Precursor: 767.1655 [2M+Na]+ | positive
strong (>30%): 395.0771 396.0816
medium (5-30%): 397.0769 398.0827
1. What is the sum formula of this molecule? C19H17ClN2O4
2. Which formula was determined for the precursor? C38H34Cl2N4NaO8+
3. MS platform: Bruker timsTOF Pro 2
4. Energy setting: 60 eV
5. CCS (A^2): 246.0
